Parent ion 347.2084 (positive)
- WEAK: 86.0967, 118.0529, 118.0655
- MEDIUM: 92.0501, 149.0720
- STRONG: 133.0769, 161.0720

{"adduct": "[M+H]+", "neutral_mass": "346.2005", "formula": "C18H26N4O3", "precursor_ion": "C18H27N4O3+", "groups": "amide; benzene ring; imidazole", "smiles": "CNC(=O)C(CC(C)C)NC(=O)CCn1c(=O)n(C)c2ccccc21", "name": "N,4-dimethyl-2-[3-(3-methyl-2-oxo-2,3-dihydro-1H-1,3-benzodiazol-1-yl)propanamido]pentanamide", "instrument": "Bruker timsTOF Pro 2", "collision_energy": "60 eV", "ccs": "185.8"}
